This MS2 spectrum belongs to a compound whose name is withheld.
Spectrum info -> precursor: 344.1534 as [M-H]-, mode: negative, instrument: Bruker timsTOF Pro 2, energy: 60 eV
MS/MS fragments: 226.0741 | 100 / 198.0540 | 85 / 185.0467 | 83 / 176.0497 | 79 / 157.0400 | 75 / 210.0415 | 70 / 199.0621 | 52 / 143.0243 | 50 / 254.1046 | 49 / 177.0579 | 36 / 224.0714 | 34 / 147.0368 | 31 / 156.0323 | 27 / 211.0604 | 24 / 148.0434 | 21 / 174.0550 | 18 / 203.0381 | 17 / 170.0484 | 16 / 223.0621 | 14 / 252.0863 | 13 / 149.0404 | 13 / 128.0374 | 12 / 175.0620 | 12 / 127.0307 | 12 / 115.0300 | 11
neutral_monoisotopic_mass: 345.1601
What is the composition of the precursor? C17H19FN5O2-
Which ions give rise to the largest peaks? 254.1046 C13H12N5O-; 210.0415 C10H4N5O-; 199.0621 C10H7N4O-; 185.0467 C9H5N4O-; 177.0579 C8H6FN4-
Which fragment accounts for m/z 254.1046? C13H12N5O-
What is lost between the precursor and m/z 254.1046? C4H7FO
What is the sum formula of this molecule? C17H20FN5O2
Calc. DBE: 10
What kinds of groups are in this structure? amide; benzene ring; pyrrolidine; aryl fluoride
Proposed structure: C(=O)(Nc1ccc(-c2nc[nH]n2)cc1F)C1CCCN1C(=O)CCC
